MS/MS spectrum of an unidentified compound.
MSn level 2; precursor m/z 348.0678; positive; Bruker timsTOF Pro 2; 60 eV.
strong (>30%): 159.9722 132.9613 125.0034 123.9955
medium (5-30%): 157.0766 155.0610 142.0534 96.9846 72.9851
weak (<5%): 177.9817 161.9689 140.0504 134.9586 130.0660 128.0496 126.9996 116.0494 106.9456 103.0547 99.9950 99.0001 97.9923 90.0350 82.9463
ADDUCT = [M+H]+
FORMULA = C17H15Cl2N3O
SMILES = N#Cc1cccc(C2CN(Cc3cncc(Cl)c3Cl)CCO2)c1
